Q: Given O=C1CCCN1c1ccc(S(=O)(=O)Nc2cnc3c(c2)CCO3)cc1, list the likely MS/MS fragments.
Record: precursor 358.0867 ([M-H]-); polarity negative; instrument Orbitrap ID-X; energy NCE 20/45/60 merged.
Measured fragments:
m/e,Int.,assignment
41.9983,0.04,CNO-
63.9622,0.03,O2S-
108.0454,0.03,C6H6NO-
134.0484,0.05,C7H6N2O-
135.0324,0.04,
135.0562,0.14,C7H7N2O-
160.0766,0.17,C10H10NO-
176.0715,0.02,
224.0385,0.06,C10H10NO3S-
358.0864,1.00,C17H16N3O4S-
